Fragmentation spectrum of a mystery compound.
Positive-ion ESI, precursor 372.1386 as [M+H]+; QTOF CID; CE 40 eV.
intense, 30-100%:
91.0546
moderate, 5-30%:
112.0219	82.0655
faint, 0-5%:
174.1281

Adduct [M+H]+ -> M = 372.1386 - 1.0073 = 371.1313 Da
At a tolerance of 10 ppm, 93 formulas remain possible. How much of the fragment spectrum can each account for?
C12H21N9OS2 +0.7 ppm, 100%
C14H16F3N7O2 -1.2 ppm, 100%
C19H21N3O3S +2.6 ppm, 100%
Same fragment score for C19H21N3O3S and C12H21N9OS2; reported formula C19H21N3O3S (error +2.6 ppm, RDBE 11).
Top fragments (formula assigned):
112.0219 C5H6NS+, loss of C14H16N2O3
91.0546 C7H7+, loss of C12H15N3O3S; benzyl/tropylium
82.0655 C5H8N+, loss of C14H14N2O3S
Note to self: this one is O=c1[nH]c2ccccc2n1C1CCN(S(=O)(=O)Cc2ccccc2)CC1, C19H21N3O3S.
